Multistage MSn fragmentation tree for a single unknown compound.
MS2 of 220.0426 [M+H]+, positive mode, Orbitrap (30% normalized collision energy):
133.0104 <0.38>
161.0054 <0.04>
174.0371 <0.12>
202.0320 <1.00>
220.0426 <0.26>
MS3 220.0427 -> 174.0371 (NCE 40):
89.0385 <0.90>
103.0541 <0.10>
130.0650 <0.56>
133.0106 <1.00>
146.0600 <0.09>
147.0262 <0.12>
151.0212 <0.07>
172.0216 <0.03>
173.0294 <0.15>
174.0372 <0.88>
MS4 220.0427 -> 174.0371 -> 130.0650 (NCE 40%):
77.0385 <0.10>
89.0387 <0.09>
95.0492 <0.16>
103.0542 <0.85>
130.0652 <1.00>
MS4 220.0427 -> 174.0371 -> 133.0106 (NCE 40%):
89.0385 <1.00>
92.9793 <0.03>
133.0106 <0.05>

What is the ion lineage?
C11H10NO2S+ -(CH2O2)-> C10H8NS+ -(CS)-> C9H8N+
C11H10NO2S+ -(CH2O2)-> C10H8NS+ -(C2H3N)-> C8H5S+
Molecular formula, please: C11H9NO2S. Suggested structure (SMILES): Cc1nc(-c2ccccc2)c(C(=O)O)s1. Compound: 2-methyl-4-phenyl-1,3-thiazole-5-carboxylic Acid.
